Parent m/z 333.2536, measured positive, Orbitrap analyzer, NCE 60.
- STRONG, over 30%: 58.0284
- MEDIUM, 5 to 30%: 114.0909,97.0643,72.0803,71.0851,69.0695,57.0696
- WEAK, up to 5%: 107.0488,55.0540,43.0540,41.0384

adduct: [M+H]+
formula: C20H32N2O2
smiles: c1cc(CNC2CCCCCC2)ccc1OCC(=O)NC(C)(C)C
